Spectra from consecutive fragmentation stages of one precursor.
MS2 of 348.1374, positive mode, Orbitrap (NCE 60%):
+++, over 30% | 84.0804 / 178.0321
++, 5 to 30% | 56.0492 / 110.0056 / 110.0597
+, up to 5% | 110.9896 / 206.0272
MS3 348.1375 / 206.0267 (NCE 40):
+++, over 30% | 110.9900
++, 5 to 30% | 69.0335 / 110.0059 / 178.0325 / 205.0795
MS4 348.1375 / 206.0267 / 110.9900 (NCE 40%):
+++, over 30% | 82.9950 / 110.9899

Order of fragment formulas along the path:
C17H22N3O3S+, minus C7H14N2O gives C10H8NO2S+
- Anyone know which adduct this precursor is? [M+H]+
- Elemental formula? C17H21N3O3S
- Enter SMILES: CNC(=O)C1CCCCN1C(=O)Cc1nc(-c2ccsc2)oc1C
